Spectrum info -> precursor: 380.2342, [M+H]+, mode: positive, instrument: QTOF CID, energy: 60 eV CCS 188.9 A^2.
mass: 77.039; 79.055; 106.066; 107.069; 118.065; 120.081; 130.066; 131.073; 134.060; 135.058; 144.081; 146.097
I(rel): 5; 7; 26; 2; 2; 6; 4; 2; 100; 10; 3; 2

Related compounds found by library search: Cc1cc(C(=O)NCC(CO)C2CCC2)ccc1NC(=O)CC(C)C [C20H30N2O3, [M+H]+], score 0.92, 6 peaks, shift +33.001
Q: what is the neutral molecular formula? C23H29N3O2
Which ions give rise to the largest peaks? 134.060 C8H8NO+; 120.081 C8H10N+; 106.066 C7H8N+
Best-matching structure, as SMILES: Cc1cc(C(=O)N2CCC(c3ccncc3)CC2)ccc1NC(=O)CC(C)C
